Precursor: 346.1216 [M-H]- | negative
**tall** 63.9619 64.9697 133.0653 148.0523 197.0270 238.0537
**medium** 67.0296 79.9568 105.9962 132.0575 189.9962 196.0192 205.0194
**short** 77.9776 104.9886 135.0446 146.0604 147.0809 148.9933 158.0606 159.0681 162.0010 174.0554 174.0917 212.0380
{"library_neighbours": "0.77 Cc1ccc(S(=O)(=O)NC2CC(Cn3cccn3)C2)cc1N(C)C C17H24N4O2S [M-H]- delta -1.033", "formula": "C17H21N3O3S", "smiles": "CC1Cc2cc(S(=O)(=O)NC3CC(Cn4cccn4)C3)ccc2O1", "instrument": "Orbitrap ID-X", "collision_energy": "NCE 60%"}
